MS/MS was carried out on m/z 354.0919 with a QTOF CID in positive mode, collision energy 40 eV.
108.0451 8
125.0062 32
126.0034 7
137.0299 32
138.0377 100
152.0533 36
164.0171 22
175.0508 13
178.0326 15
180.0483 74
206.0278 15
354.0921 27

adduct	[M+H]+
formula	C18H15N3O3S
smiles	Cc1ccc(-c2nc(C)c(C(=O)Nc3ccc4oc(C)nc4c3)s2)o1
